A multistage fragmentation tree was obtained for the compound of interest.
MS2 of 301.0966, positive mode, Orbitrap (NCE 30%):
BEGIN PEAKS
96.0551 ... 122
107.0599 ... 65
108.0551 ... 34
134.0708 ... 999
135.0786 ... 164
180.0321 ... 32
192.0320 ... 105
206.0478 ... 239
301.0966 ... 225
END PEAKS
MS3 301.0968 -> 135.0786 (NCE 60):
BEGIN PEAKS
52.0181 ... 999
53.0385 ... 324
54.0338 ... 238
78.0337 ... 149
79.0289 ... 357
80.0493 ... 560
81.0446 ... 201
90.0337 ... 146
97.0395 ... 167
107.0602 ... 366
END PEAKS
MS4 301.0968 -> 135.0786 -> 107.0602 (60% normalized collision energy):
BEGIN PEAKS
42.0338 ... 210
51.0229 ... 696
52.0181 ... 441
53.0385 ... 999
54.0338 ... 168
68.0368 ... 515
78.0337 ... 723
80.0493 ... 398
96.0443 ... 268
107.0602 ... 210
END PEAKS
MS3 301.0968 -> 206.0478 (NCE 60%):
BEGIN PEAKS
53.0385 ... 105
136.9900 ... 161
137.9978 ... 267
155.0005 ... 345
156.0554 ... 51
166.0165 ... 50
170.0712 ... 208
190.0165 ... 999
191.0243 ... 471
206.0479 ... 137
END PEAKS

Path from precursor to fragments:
C14H14ClN6+ -(C7H5ClN3)-> C7H9N3+ -(CH2N)-> C6H7N2+
C14H14ClN6+ -(C4H5N3)-> C10H9ClN3+
Q: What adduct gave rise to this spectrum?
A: [M+H]+
Q: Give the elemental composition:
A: C14H13ClN6
Q: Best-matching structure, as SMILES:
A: CN(c1ncc(C#N)cc1Cl)C1CN(c2cnccn2)C1
